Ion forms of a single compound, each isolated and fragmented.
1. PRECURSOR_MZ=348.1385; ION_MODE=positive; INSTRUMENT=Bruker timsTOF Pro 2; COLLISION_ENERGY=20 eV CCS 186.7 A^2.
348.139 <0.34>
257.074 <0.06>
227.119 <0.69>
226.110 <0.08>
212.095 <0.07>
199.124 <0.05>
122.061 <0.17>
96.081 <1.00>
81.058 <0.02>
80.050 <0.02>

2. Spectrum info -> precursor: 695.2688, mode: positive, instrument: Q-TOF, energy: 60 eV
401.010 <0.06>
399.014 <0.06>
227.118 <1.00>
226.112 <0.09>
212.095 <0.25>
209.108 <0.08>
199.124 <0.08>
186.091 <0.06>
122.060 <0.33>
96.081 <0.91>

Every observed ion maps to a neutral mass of 347.1312 from 348.1385 as [M+H]+; 347.1308 from 695.2688 as [2M+H]+.
What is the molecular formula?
C17H21N3O3S
Write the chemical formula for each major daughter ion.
from the [2M+H]+ precursor, 227.118 C14H15N2O+, 209.108 C14H13N2+, 199.124 C13H15N2+, 122.060 C7H8NO+, 96.081 C6H10N+
Deduced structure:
Cc1ccc(NC(=O)c2ccc(C)n2C)cc1S(=O)(=O)NC1CC1
